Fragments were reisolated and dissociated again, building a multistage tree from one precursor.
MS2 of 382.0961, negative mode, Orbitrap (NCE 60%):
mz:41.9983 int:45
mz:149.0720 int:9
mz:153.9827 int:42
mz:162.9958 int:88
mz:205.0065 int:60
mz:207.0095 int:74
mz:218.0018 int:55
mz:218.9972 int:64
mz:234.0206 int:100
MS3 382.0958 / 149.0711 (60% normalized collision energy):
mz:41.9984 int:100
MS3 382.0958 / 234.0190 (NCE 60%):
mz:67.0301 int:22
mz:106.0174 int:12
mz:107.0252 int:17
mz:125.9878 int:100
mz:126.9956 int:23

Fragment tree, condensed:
C20H17ClN3O3-, minus C12H8ClNO2 gives C8H9N2O-
Question: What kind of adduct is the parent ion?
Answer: [M-H]-
Question: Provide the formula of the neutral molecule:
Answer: C20H18ClN3O3
Question: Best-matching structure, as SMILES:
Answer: COc1ccc(-c2ccc(C=NNC(=O)CNc3ccccc3)o2)cc1Cl
